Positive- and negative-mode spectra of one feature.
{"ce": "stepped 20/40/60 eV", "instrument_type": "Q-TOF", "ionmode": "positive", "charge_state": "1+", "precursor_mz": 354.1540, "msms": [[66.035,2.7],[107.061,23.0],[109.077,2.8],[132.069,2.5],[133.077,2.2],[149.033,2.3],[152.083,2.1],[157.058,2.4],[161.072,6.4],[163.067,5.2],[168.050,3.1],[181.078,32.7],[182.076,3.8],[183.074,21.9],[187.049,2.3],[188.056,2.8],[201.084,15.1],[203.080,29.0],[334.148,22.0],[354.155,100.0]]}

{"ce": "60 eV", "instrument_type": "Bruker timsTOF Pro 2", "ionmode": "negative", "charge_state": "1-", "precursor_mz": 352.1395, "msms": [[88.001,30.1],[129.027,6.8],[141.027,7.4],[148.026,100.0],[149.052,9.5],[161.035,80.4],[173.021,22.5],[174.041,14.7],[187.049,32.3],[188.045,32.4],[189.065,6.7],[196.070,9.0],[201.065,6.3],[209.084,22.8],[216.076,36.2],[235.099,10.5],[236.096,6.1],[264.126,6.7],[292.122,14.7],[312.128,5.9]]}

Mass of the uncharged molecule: 353.1467 from 354.1540 as [M+H]+; 353.1468 from 352.1395 as [M-H]-.
{"formula": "C16H18F3N5O", "fragments": "from the [M-H]- precursor, 292.122 C16H14N5O-, 216.076 C9H9F3N3-, 188.045 C7H5F3N3-, 187.049 C8H6F3N2-, 161.035 C6H4F3N2-", "smiles": "Cc1cc(C(=O)N2CCCC(c3ncc(C(F)(F)F)[nH]3)C2)nc(C)n1"}
